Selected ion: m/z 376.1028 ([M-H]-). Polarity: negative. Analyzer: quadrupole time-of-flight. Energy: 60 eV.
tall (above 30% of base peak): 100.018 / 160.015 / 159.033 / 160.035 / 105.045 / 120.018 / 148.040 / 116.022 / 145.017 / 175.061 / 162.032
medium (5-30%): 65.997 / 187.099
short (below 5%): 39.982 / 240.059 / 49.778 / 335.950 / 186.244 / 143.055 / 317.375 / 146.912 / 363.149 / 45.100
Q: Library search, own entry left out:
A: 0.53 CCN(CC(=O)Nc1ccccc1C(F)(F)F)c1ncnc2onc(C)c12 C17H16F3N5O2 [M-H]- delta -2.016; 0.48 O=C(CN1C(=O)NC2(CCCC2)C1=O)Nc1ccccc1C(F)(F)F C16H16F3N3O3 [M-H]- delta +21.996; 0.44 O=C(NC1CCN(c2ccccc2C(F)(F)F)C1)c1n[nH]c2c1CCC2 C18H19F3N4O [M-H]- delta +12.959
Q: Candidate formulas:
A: C17H14F3N5O2 (+0.3 ppm), C13H23Cl2F2N3O3 (+4.3 ppm), C10H19F4N7S2 (+5.6 ppm), C17H23ClF2NO2P (-5.9 ppm); 117 CHNOPSFCl formulas within 10 ppm
Q: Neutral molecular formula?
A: C17H14F3N5O2
Q: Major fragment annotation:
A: 160.015 C7H2N3O2-; 100.018 C7H2N-
Q: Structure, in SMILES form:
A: Cc1noc2ncnc(NC3CCN(c4ccccc4C(F)(F)F)C3=O)c12
